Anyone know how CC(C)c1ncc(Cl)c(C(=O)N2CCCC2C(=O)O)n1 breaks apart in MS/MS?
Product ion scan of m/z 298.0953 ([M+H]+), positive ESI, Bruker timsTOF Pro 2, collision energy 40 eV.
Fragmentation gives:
Ion m/z,Height,label
85.980,11,
112.991,85,C4H2ClN2+
155.038,100,C7H8ClN2+
252.090,3,C12H15ClN3O+
Ion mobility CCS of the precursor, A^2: 161.7
